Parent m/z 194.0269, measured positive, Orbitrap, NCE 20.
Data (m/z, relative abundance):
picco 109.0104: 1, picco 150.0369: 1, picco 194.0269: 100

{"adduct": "[M+H]+", "candidate_formulas": "C9H7NO2S (-0.7 ppm), C7HF2N5 (-2.0 ppm), C4H8ClN5S (+3.8 ppm), C6H5F2NO4 (+5.0 ppm)", "formula": "C9H7NO2S", "rdbe": "7", "smiles": "Cc1nc2ccc(C(=O)O)cc2s1"}
